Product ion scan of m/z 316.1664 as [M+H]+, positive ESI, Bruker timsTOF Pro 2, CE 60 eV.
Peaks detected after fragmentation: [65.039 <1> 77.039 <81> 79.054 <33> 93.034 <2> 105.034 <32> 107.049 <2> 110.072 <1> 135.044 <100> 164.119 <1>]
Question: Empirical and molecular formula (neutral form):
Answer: C17H21N3O3
Question: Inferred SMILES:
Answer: Cc1nnc(CC2CCC(NCc3cccc4c3OCO4)C2)o1
Question: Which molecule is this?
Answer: (1S,3R)-N-[(1,3-dioxaindan-4-yl)methyl]-3-[(5-methyl-1,3,4-oxadiazol-2-yl)methyl]cyclopentan-1-amine
